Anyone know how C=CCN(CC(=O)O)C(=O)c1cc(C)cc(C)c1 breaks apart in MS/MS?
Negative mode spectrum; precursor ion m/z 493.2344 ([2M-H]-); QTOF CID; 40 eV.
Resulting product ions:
strong (>30%): 202.125 246.115
medium (5-30%): 105.071 159.083 184.113 200.107
CCS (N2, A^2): 219.9
